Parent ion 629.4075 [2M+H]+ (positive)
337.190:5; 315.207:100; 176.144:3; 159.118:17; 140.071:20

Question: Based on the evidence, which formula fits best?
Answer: C19H26N2O2
Question: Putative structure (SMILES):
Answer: Cc1ccc(C2CCCN2C(=O)C2CCN(C)C(=O)C2)cc1C
Question: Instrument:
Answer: Bruker timsTOF Pro 2
Question: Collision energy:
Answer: 20/40/60 eV combined
Question: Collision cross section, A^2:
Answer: 247.2
